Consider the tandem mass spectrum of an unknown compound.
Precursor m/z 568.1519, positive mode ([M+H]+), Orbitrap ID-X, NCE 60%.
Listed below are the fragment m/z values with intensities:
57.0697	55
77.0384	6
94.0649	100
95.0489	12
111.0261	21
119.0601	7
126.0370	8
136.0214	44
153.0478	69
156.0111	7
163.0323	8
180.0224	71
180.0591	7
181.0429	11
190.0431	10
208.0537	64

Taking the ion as [M+H]+, the neutral mass is 568.1519 - 1.0073 = 567.1446 Da.
5 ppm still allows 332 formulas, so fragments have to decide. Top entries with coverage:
C22H24F3N9O2S2 0.0 ppm, 100%
C20H27F2N5O10S -0.1 ppm, 100%
C16H23F6N9O5S -0.1 ppm, 100%
C17H30N9O7PS2 -0.2 ppm, 100%
C23H29N5O8S2 -2.0 ppm, 100%
Coverage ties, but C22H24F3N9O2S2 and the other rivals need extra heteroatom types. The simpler C23H29N5O8S2 is right (-2.0 ppm; RDBE 12).
Annotated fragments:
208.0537 C9H10N3OS+, loss of C14H20N2O7S
190.0431 C9H8N3S+, loss of C14H22N2O8S
181.0429 C8H9N2OS+, loss of C15H21N3O7S
180.0224 C7H6N3OS+, loss of C16H24N2O7S
153.0478 C7H9N2S+, loss of C16H21N3O8S
136.0214 C7H6NS+, loss of C16H24N4O8S
95.0489 C6H7O+, loss of C17H23N5O7S2
94.0649 C6H8N+, loss of C17H22N4O8S2
57.0697 C4H9+, loss of C19H21N5O8S2; butyl cation
Fragment-to-structure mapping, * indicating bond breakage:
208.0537 *C(*)NC(=O)C(=CCC)c1csc(N)n1
181.0429 *C(=O)C(=CCC)c1csc(N)n1
180.0224 *CC=C(C(=O)N*)c1csc(N)n1
153.0478 *C(=CCC)c1csc(N)n1
On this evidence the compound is Cefcapene pivoxil (C23H29N5O8S2), SMILES CCC=C(C(=O)NC1C(=O)N2C(C(=O)OCOC(=O)C(C)(C)C)=C(COC(N)=O)CSC12)c1csc(N)n1.
Ontology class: Beta lactams
